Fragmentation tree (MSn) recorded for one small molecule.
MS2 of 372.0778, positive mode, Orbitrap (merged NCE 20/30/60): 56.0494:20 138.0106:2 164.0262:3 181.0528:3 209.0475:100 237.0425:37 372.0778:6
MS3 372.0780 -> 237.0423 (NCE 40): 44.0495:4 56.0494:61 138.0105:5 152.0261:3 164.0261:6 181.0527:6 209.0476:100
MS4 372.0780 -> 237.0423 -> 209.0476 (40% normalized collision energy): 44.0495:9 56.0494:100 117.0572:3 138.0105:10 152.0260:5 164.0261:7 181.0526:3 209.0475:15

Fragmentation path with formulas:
C15H19ClN3O4S+ -(C4H9NO2S)-> C11H10ClN2O2+ -(CO)-> C10H10ClN2O+
ADDUCT: [M+H]+
FORMULA: C15H18ClN3O4S
SMILES: C(C(=O)NC1CCS(=O)(=O)C1)N1CCN(c2cccc(Cl)c2)C1=O
